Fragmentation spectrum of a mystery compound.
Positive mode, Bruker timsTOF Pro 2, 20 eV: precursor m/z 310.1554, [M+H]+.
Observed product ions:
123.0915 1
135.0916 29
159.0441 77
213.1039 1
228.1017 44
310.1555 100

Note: [M+H]+ assumed; M = 310.1554 - 1.0073 = 309.1481 Da.
Against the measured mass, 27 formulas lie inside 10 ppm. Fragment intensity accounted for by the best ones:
C11H19N9S -0.9 ppm, 100%
C18H19N3O2 +1.3 ppm, 100%
C13H20ClN7 +4.1 ppm, 100%
C18H19N3O2 and C11H19N9S explain the fragments about equally well. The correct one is C18H19N3O2 (+1.3 ppm, RDBE 11).
My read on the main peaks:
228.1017 C14H14NO2+, loss of C4H6N2
159.0441 C10H7O2+, loss of C8H13N3
135.0916 C8H11N2+, loss of C10H9NO2
Give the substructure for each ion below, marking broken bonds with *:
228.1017 *C1CCCN1C(=O)c1cc2cc(C)ccc2o1
159.0441 *C(=O)c1cc2cc(C)ccc2o1
135.0916 *CCCC(*)c1cnn(C)c1
Formula C18H19N3O2 - structure Cc1ccc2oc(C(=O)N3CCCC3c3cnn(C)c3)cc2c1.
Can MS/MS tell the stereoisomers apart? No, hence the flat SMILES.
